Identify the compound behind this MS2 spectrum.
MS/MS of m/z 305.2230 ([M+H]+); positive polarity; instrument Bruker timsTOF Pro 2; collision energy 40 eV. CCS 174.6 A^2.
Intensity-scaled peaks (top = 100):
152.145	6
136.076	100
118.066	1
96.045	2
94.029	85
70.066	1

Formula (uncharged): C18H28N2O2. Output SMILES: CC(C)n1cccc1C(=O)N1CCCC1C1CCCCC1O. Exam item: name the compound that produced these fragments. 2-{1-[1-(propan-2-yl)-1H-pyrrole-2-carbonyl]pyrrolidin-2-yl}cyclohexan-1-ol.
